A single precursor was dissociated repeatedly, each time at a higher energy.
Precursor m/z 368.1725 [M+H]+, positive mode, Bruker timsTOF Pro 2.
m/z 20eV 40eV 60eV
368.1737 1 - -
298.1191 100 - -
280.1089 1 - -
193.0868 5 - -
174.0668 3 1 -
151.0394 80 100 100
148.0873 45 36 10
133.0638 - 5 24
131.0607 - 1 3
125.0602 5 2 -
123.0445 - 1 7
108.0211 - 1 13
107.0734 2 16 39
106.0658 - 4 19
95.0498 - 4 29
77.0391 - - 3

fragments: 151.0394 C8H7O3+, 133.0638 C9H9O+, 107.0734 C7H9N+, 106.0658 C7H8N+, 95.0498 C6H7O+
formula: C19H21N5O3
smiles: COc1ccc(C(=O)Nc2cc(-n3cnnn3)ccc2C)c(OC(C)C)c1
